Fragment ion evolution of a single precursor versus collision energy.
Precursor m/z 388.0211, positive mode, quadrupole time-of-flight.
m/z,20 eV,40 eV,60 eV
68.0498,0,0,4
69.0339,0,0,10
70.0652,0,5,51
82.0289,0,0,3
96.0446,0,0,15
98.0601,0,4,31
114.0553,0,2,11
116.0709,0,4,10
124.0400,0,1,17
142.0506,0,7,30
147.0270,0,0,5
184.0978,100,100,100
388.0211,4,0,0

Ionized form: [M+H]+. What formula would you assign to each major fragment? 184.0978 C9H14NO3+; 142.0506 C6H8NO3+; 124.0400 C6H6NO2+; 114.0553 C5H8NO2+; 98.0601 C5H8NO+; 96.0446 C5H6NO+; 70.0652 C4H8N+. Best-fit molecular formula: C15H18BrNO4S. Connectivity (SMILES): O=C(O)C1CCN(C(=O)CCCS(=O)c2ccc(Br)cc2)C1.
